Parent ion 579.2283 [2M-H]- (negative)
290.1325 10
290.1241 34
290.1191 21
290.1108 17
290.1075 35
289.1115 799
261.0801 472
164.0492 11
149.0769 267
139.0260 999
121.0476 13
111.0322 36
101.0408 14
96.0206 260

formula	C14H15FN4O2
precursor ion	C28H29F2N8O4-
fragments	149.0769 C10H10F-, 139.0260 C4H3N4O2-, 96.0206 C3H2N3O-
smiles	O=C(NCc1n[nH]c(=O)[nH]1)C1(c2cccc(F)c2)CCC1
instrument	Bruker timsTOF Pro 2
collision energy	60 eV
ccs	226.6
